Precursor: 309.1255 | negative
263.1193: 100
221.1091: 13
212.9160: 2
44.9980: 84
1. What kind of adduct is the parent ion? [M+HCOO]-
2. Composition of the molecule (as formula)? C14H17FN2O2
3. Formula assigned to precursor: C15H18FN2O4-
4. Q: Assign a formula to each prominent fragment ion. 263.1193 C14H16FN2O2-, 221.1091 C12H14FN2O-
5. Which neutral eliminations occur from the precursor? CH2O2 (formic acid from the adduct) to 263.1193
6. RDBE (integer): 7
7. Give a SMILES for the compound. C1CN(C(C)=O)CCC1NC(=O)c1ccc(F)cc1
8. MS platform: Orbitrap ID-X
9. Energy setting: NCE 20%
